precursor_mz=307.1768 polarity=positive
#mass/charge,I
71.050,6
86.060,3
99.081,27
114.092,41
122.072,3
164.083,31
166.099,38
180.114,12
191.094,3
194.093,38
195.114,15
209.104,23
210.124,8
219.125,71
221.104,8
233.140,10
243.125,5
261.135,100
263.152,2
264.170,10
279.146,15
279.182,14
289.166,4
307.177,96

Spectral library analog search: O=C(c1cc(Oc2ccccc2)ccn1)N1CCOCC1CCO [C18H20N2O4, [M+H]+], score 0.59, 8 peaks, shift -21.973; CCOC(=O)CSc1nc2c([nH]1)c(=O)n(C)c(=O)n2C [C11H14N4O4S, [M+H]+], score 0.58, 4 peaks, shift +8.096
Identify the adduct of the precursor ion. [M+H]+
Which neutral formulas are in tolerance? C15H22N4O3 (+1.1 ppm), C15H30O2S2 (+2.6 ppm), C14H27ClN2O3 (-4.9 ppm); 17 CHNOPSFCl formulas within 10 ppm
Chemical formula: C15H22N4O3
Q: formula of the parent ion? C15H23N4O3+
Which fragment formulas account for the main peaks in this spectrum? 261.135 C13H17N4O2+, 219.125 C11H15N4O+, 209.104 C9H13N4O2+, 194.093 C9H12N3O2+, 166.099 C8H12N3O+, 164.083 C8H10N3O+, 114.092 C6H12NO+, 99.081 C6H11O+
Identify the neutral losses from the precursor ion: C2H6O (ethanol) to 261.135
Molecular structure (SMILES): CCOC1(C)CC1NC(=O)c1ccnc(N2CCOCC2)n1
Which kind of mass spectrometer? Bruker timsTOF Pro 2
CE: 20 eV
CCS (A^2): 176.8
